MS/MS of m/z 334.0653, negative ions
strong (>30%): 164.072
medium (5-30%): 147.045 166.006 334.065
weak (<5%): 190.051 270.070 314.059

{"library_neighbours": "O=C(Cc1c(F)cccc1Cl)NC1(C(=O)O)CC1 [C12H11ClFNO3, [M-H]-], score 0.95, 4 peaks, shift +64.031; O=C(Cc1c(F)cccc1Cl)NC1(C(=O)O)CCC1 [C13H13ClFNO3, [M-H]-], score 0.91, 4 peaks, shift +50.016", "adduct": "[M-H]-", "neutral_mass": "335.0724", "formula": "C17H15ClFNO3", "groups": "carboxylic acid; amide; benzene ring; aryl fluoride; aryl chloride", "name": "(2R)-2-[2-(2-chloro-6-fluorophenyl)acetamido]-3-phenylpropanoic acid", "smiles": "O=C(Cc1c(F)cccc1Cl)NC(Cc1ccccc1)C(=O)O", "instrument": "Bruker timsTOF Pro 2", "collision_energy": "20 eV", "ccs": "174.3"}
